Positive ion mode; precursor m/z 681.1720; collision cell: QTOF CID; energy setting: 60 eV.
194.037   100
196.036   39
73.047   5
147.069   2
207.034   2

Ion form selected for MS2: [2M+H]+. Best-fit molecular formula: C15H17ClN2O5. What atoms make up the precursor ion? C30H35Cl2N4O10+. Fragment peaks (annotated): 194.037 C10H9ClNO+. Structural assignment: COC(C)(C(=O)O)C(=O)NC1CC(=O)N(c2ccccc2Cl)C1.
